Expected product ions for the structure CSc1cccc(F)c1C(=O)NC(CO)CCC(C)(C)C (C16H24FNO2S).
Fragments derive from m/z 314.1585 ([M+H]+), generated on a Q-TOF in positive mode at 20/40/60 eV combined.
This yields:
314.159:13 169.013:100 153.989:11 141.018:6 128.144:5 125.994:4
